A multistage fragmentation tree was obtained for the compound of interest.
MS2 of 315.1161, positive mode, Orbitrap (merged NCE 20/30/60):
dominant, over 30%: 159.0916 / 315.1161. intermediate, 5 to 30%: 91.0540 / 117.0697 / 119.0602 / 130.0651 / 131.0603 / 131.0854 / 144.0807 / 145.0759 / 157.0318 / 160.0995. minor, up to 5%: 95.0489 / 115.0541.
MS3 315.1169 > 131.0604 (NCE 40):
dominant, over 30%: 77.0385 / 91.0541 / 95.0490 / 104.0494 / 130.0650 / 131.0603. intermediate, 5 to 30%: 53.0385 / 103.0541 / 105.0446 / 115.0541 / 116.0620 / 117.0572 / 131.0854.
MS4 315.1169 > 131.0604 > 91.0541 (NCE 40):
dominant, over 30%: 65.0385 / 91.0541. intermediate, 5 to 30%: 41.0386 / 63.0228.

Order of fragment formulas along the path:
C17H19N2O2S+ -(C9H12O2S)-> C8H7N2+ -(CN2)-> C7H7+
{"adduct": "[M+H]+", "formula": "C17H18N2O2S", "smiles": "Cc1ccc(S(=O)(=O)NN=C(c2ccccc2)C2CC2)cc1"}
